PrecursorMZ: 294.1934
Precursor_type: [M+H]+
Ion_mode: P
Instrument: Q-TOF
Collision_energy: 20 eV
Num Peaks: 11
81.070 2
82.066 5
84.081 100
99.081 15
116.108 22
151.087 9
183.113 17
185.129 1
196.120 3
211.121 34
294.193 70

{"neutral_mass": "293.1852", "formula": "C14H23N5O2", "rdbe": "6", "smiles": "CC(NC(=O)c1cn(C2CCNCC2)nn1)C1CCCO1"}
